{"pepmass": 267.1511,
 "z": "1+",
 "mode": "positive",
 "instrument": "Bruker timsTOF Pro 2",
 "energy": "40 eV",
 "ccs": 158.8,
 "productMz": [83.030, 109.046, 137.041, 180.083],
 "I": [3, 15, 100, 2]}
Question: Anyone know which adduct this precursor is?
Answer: [M+H]+
Question: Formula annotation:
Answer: C14H19FN2O2
Question: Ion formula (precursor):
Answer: C14H20FN2O2+
Question: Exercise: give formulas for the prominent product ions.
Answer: 137.041 C8H6FO+, 109.046 C7H6F+
Question: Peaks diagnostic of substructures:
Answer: 109.046 = fluorobenzyl
Question: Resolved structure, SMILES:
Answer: Cc1ccc(C(=O)N2CCOC(C(C)N)C2)c(F)c1
